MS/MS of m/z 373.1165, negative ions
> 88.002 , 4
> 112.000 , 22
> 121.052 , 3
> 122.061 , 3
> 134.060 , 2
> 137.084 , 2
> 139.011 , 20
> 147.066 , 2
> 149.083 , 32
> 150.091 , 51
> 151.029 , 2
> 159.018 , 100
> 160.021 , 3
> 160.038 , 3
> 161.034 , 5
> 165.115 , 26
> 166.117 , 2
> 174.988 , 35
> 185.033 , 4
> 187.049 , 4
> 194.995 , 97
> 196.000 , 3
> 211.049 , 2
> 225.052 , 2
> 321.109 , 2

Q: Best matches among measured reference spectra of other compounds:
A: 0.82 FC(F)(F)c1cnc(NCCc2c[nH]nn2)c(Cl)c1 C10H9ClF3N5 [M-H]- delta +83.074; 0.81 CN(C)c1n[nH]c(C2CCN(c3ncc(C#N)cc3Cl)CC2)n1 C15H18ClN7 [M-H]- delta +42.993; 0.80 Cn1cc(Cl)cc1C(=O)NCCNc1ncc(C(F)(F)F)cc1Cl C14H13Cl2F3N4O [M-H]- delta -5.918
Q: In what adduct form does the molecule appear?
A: [M-H]-
Q: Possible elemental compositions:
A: C10H15F5N8O2 (-0.1 ppm), C15H18ClF3N6 (+1.1 ppm), C11H20F2N4O8 (-3.1 ppm), C14H23Cl2F3N4 (-3.8 ppm), C12H24FN2O8P (-4.4 ppm); 113 CHNOPSFCl formulas within 10 ppm
Q: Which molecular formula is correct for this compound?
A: C15H18ClF3N6
Q: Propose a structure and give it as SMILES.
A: CN(C)c1n[nH]c(C2CCN(c3ncc(C(F)(F)F)cc3Cl)CC2)n1
Q: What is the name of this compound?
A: 5-{1-[3-chloro-5-(trifluoromethyl)pyridin-2-yl]piperidin-4-yl}-N,N-dimethyl-1H-1,2,4-triazol-3-amine
Q: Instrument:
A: Bruker timsTOF Pro 2
Q: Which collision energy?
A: 60 eV
Q: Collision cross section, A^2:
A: 189.3
